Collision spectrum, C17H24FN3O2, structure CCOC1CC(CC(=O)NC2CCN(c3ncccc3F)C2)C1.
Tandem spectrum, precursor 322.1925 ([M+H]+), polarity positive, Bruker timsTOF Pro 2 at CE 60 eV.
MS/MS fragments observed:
71.049 9 C4H7O+
76.018 9 C5H2N+
96.025 100 C5H3FN+
98.040 7 C5H5FN+
113.051 12 C5H6FN2+
123.036 24 C6H4FN2+
125.051 40 C6H6FN2+
136.056 12 C8H7FN+
137.051 24 C7H6FN2+
145.076 10 C9H9N2+
148.056 8 C9H7FN+
149.052 15 C8H6FN2+
150.059 42 C8H7FN2+
163.067 19 C9H8FN2+
165.083 50 C9H10FN2+
Ion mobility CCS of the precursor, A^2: 168.0
